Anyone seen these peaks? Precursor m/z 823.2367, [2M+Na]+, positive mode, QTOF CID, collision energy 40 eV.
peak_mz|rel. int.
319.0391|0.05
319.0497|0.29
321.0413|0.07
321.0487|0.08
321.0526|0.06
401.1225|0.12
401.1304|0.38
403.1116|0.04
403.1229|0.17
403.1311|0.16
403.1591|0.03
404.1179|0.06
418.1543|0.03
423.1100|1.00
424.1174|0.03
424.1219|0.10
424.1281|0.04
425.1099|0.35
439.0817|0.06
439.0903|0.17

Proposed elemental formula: C18H25ClN2O4S
Does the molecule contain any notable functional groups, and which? amide; sulfonamide; benzene ring; pyrrolidine; aryl chloride
Inferred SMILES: O=C(COC1CCCCC1)Nc1ccc(Cl)c(S(=O)(=O)N2CCCC2)c1
Q: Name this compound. N-[4-chloro-3-(pyrrolidine-1-sulfonyl)phenyl]-2-(cyclohexyloxy)acetamide
